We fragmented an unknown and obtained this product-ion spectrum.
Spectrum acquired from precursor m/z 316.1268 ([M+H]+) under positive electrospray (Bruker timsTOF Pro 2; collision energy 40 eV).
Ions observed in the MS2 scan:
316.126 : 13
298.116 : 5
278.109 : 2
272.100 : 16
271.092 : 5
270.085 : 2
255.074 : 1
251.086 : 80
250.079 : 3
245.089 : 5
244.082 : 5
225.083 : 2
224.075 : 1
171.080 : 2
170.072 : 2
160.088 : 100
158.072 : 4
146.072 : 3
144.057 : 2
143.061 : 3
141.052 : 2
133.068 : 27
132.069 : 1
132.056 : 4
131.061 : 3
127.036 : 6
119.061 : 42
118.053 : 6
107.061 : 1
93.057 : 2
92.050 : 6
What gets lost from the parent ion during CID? H2O (water) to 298.116. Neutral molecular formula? C17H15F2N3O. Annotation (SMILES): Fc1ccc(C2CN(c3nc4ccccc4[nH]3)CCO2)c(F)c1. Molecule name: 2-[2-(2,4-difluorophenyl)morpholin-4-yl]-1H-1,3-benzodiazole.
